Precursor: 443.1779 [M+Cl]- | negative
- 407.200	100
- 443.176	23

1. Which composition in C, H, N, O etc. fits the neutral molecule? C21H32N2O4S
2. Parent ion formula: C21H32ClN2O4S-
3. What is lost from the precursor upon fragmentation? ClH (hydrogen chloride) to 407.200
4. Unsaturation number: 7
5. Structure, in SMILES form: CCCCC1CCC(C(=O)Nc2ccc(S(=O)(=O)N3CCOCC3)cc2)CC1
6. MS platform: Orbitrap ID-X
7. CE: 15% (normalized)
